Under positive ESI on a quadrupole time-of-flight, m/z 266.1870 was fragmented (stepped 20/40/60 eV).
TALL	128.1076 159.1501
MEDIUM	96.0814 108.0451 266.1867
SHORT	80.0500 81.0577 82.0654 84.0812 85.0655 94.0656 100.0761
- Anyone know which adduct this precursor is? [M+H]+
- Suggest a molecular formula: C14H23N3O2
- Resolved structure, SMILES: COC1CC(CN(C)C(=O)c2[nH]ccc2C)N(C)C1
